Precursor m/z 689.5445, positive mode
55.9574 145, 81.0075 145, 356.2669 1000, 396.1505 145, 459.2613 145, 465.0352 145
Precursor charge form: [2M+Na]+. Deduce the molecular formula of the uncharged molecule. C20H35N3O. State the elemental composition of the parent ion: C40H70N6NaO2+. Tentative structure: C=C(C)CN1CCC(NC(=O)N2CCCC2C2CCCCC2)CC1. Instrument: Bruker timsTOF Pro 2. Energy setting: 20 eV. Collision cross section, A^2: 268.6.
